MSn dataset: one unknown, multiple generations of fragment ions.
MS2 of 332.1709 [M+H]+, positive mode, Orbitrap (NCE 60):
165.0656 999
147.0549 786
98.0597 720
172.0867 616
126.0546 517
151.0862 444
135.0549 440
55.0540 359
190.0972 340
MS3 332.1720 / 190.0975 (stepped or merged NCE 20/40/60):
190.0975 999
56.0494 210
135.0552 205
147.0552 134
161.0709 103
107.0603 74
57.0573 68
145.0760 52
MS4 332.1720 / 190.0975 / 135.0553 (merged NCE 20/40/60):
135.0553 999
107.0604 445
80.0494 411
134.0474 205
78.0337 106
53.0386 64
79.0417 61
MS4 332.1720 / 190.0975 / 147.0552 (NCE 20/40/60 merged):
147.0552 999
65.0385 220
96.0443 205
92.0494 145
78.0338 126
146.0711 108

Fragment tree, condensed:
C16H22N5O3+, minus C6H10N2O2 gives C10H12N3O+, minus C3H5N gives C7H7N2O+
C16H22N5O3+, minus C6H10N2O2 gives C10H12N3O+, minus C2H5N gives C8H7N2O+
Empirical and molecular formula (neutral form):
C16H21N5O3
Which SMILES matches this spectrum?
NC(=O)c1cccnc1N1CCN(C(=O)C2CCNC(=O)C2)CC1
